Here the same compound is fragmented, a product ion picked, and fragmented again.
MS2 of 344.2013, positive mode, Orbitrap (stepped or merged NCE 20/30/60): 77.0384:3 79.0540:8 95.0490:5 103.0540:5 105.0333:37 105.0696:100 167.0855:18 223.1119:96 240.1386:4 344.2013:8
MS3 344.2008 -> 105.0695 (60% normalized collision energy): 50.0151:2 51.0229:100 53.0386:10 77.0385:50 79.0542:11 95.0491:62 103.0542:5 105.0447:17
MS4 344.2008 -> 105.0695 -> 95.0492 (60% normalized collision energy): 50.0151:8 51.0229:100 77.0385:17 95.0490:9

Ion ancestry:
C24H26NO+ -(C16H17NO)-> C8H9+
adduct	[M+H]+
formula	C24H25NO
smiles	CC(c1ccccc1)N1CCC1C(O)(c1ccccc1)c1ccccc1
